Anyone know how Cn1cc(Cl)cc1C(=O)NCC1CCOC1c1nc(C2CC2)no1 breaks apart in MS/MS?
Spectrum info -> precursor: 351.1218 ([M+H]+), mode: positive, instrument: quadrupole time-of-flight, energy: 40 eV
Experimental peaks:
[78.0338, 36] <C5H4N+>|[83.0495, 49] <C5H7O+>|[86.9995, 28]|[114.0109, 83] <C5H5ClN+>|[126.0553, 55] <C6H8NO2+>|
[142.0061, 999] <C6H5ClNO+>
